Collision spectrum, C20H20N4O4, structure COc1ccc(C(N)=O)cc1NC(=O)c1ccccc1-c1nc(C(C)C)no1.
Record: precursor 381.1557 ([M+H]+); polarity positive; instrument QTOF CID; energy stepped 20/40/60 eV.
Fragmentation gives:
[90.034,0.07] (C6H4N+), [102.034,0.06] (C7H4N+), [117.045,0.04] (C7H5N2+), [130.029,0.20] (C8H4NO+), [173.036,1.00] (C9H5N2O2+), [215.082,0.09] (C12H11N2O2+), [237.043,0.03], [252.066,0.03] (C15H10NO3+), [280.061,0.07], [332.104,0.03] (C19H14N3O3+), [364.130,0.29] (C20H18N3O4+)
